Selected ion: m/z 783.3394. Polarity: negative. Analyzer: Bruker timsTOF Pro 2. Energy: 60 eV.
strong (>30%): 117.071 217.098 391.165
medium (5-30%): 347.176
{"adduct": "[2M-H]-", "formula": "C23H24N2O4", "fragments": "391.165 C23H23N2O4-, 217.098 C12H13N2O2-, 117.071 C9H9-", "rdbe": "13", "smiles": "N1(C(=O)c2ccc3c(c2)CCN3C(=O)CC)CC(C(=O)O)C(c2ccccc2)C1"}
